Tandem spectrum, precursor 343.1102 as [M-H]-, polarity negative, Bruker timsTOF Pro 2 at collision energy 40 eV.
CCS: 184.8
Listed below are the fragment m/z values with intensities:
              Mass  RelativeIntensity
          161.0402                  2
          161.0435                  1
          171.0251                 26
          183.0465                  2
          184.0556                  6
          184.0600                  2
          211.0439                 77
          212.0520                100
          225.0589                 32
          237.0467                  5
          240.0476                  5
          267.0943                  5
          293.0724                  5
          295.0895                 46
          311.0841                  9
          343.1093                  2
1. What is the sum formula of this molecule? C18H17FN2O4
2. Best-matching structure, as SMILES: CC(CO)(CO)NC(=O)c1ccc2noc(-c3ccc(F)cc3)c2c1
